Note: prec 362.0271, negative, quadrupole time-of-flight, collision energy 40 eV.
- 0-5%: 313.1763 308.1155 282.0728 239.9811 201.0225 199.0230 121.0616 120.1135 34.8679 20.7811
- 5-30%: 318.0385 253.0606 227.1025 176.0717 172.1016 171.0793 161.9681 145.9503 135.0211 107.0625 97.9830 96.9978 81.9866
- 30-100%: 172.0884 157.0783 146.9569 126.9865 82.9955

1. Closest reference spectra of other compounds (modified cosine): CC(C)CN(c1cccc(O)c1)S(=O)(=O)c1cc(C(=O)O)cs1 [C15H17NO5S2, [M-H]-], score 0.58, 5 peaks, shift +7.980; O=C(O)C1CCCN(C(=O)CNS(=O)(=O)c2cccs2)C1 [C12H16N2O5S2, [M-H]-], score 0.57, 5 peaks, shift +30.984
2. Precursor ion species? [M-H]-
3. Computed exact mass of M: 363.0347
4. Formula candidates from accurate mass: C15H13N3O4S2 (-1.0 ppm), C9H19Cl2N5O2S2 (-3.7 ppm), C9H15F2N3O6S2 (-7.3 ppm); 139 CHNOPSFCl formulas within 10 ppm
5. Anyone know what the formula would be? C15H13N3O4S2
6. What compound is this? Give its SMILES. c1(-n2nc(NS(=O)(=O)c3ccc(C(=O)O)s3)cc2C)ccccc1
